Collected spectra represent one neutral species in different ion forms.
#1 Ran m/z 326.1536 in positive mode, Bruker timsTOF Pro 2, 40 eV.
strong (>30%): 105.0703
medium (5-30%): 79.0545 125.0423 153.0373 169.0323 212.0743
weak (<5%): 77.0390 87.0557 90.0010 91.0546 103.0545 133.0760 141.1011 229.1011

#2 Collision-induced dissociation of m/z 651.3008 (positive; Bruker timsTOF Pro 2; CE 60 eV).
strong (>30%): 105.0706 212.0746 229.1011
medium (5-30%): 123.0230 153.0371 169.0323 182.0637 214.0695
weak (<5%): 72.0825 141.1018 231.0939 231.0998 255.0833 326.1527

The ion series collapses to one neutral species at 325.1463 from 326.1536 as [M+H]+; 325.1468 from 651.3008 as [2M+H]+.
Molecular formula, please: C15H23N3O3S
Major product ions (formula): from the [M+H]+ precursor, 212.0743 C10H14NO2S+; 169.0323 C8H9O2S+; 153.0373 C8H9OS+; 125.0423 C7H9S+; 105.0703 C8H9+
Candidate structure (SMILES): Cc1ccc(C)c(S(=O)(=O)NCCNC(=O)NCC2CC2)c1
